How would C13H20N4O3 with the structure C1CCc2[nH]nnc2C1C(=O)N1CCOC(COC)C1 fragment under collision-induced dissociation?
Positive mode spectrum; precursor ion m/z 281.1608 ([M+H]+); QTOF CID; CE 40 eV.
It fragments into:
Mass,intensity
67.0545,6
74.0604,5
77.0390,12
80.0504,3
81.0340,14
93.0576,3
94.0654,100
96.0812,5
98.0601,8
100.0760,19
102.0551,5
114.0556,3
122.0605,52
122.0721,29
132.1022,23
166.0865,4
